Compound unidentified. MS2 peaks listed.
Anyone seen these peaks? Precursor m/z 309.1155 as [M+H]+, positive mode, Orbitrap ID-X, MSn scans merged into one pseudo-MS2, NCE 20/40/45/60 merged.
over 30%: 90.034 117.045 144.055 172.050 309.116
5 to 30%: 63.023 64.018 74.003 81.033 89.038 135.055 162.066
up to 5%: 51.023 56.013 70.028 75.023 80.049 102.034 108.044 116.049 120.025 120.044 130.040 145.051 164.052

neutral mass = 308.1085
precursor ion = C14H15F2N4O2+
fragments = 172.050 C9H6N3O+, 144.055 C8H6N3+, 102.034 C7H4N+, 90.034 C6H4N+, 89.038 C7H5+, 81.033 C5H5O+, 75.023 C6H3+, 64.018 C4H2N+
formula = C14H14F2N4O2
rdbe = 9
smiles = c1(-c2ncn[nH]2)ccc(C(=O)N2CCOC(C(F)F)C2)cc1
